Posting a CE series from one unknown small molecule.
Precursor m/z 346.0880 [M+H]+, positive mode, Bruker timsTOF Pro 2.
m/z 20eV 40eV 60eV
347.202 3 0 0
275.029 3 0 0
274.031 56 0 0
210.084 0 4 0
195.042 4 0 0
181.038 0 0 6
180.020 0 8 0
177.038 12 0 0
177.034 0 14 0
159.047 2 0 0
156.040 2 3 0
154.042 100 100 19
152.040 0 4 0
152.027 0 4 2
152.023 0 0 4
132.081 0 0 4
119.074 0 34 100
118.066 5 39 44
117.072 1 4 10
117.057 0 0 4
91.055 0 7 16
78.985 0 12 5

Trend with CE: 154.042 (C8H9ClN+) dominant early, 119.074 (C8H9N+) dominant late.
Formula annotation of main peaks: 274.031 C11H13ClNO3S+, 154.042 C8H9ClN+, 119.074 C8H9N+, 118.066 C8H8N+, 91.055 C7H7+, 78.985 CH3O2S+. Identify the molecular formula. C15H20ClNO4S. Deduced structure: CC1(C)COC(c2cccc(Cl)c2)CN1C(=O)CS(C)(=O)=O.
